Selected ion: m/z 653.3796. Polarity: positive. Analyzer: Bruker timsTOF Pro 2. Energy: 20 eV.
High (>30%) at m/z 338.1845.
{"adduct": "[2M+Na]+", "formula": "C18H25N3O2", "fragments": "338.1845 C18H25N3NaO2+"}
